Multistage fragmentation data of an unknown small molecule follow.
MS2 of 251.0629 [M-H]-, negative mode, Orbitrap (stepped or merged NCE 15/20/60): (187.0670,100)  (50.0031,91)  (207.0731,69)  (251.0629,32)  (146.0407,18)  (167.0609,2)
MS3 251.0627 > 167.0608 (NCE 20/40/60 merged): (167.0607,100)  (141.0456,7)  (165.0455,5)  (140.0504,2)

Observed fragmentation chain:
C12H9F2N2O2- -(CH2F2O2)-> C11H7N2-
Neutral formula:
C12H10F2N2O2
Enter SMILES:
Cc1nn(-c2ccccc2)c(C(F)F)c1C(=O)O
Structure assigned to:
5-(difluoromethyl)-3-methyl-1-phenyl-1H-pyrazole-4-carboxylic acid
